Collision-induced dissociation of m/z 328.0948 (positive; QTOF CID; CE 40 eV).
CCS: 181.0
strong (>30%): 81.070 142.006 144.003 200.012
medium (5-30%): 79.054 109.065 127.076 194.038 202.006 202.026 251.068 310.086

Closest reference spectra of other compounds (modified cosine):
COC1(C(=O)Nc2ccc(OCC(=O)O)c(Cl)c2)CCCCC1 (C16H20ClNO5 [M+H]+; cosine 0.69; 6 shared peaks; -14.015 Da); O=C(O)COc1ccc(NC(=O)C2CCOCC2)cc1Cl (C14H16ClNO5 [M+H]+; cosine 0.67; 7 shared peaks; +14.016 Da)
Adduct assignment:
[M+H]+
Chemical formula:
C15H18ClNO5
Molecular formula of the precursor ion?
C15H19ClNO5+
Functional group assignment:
carboxylic acid, amide, benzene ring, aryl chloride
Structure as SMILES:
O1CCC(C(=O)Nc2ccc(OCC(=O)O)c(Cl)c2)CC1C
Compound:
2-[2-chloro-4-(2-methyloxane-4-amido)phenoxy]acetic acid
